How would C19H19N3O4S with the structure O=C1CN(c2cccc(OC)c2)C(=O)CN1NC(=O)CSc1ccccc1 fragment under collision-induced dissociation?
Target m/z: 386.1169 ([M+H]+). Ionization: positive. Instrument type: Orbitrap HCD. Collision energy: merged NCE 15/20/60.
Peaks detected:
m/z 44.979 = 8%; 56.013 = 3%; 123.026 = 16%; 136.075 = 46%; 148.075 = 7%; 164.071 = 4%; 191.082 = 7%; 206.081 = 4%; 219.077 = 3%; 236.103 = 100%
